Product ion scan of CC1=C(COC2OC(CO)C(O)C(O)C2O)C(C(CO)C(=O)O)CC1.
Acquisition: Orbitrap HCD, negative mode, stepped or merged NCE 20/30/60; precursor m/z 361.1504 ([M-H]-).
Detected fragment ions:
strong (>30%): 59.013 [C2H3O2-] 89.024 [C3H5O3-] 101.024 [C4H5O3-] 361.148 [C16H25O9-]
medium (5-30%): 71.013 [C3H3O2-] 113.024 [C5H5O3-] 119.035 [C4H7O4-] 343.137 [C16H23O8-]
